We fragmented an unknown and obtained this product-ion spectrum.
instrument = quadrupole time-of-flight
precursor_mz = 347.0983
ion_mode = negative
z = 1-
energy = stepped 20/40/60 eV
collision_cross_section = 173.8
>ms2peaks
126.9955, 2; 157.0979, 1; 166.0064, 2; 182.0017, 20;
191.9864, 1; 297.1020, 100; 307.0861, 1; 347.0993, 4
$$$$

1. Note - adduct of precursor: [M-H]-
2. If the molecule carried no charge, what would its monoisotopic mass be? 348.1052
3. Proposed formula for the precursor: C15H18ClF2N2O3-
4. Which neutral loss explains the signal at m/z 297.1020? CF2
5. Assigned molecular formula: C15H19ClF2N2O3
6. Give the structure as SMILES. CCC1COCCN1C(=O)NCc1cc(Cl)ccc1OC(F)F
